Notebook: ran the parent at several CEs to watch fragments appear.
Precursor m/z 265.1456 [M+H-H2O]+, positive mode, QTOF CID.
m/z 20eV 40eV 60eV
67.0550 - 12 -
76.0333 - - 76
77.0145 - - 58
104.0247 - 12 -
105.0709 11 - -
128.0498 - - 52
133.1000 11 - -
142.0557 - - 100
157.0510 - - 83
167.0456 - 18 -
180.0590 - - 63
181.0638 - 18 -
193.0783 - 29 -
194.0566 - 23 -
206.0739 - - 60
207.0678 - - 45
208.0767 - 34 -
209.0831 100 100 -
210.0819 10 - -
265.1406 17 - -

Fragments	209.0831 C12H9N4+; 208.0767 C12H8N4+; 207.0678 C12H7N4+; 181.0638 C11H7N3+; 133.1000 C10H13+; 104.0247 C5H2N3+; 77.0145 C4HN2+; 67.0550 C5H7+
Formula	C16H18N4O
Smiles	CC(C)(C)OCc1cccc(Nc2cncc(C#N)n2)c1
